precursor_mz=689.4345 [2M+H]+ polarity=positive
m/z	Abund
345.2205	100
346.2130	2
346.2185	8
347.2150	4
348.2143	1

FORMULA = C17H32N2O3S
FRAGMENTS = 345.2205 C17H33N2O3S+
INSTRUMENT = Bruker timsTOF Pro 2
COLLISION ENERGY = 20 eV
CCS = 270.6
